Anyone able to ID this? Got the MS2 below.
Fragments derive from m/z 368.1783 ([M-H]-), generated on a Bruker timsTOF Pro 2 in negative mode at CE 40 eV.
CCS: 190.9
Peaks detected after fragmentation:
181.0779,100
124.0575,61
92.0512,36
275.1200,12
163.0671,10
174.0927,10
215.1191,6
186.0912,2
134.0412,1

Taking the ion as [M-H]-, the neutral mass is 368.1783 + 1.0073 = 369.1856 Da.
Formula: C21H24FN3O2, +0.9 ppm, RDBE 11 (one of 51 candidates at 10 ppm).
Annotated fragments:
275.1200 C15H16FN2O2-, loss of C6H7N
181.0779 C9H10FN2O-, loss of C12H13NO
174.0927 C11H12NO-, loss of C10H11FN2O
163.0671 C9H8FN2-, loss of C12H15NO2
124.0575 C7H7FN-, loss of C14H16N2O2
Bond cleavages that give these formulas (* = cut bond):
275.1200 *C(=O)C1CCN(CC(=O)Nc2cc(F)ccc2C)CC1
181.0779 *N(*)CC(=O)Nc1cc(F)ccc1C
124.0575 *Nc1cc(F)ccc1C
Correct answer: Cc1ccc(F)cc1NC(=O)CN1CCC(C(=O)Nc2ccccc2)CC1 with formula C21H24FN3O2
